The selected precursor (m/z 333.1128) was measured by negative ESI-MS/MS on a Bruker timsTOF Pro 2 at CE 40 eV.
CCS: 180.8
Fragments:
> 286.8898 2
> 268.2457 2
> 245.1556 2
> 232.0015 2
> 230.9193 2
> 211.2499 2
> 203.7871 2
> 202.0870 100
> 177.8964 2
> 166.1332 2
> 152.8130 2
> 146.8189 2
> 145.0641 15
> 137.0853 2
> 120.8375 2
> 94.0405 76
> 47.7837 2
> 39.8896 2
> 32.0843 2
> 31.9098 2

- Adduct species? [M-H]-
- Molecular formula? C16H19ClN4O2
- Best-matching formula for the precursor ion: C16H18ClN4O2-
- Top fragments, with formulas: 202.0870 C12H12NO2-, 145.0641 C10H9O-, 94.0405 C4H4N3-
- Annotated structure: CC(NC(=O)C1(c2ccccc2Cl)CCOCC1)c1nc[nH]n1
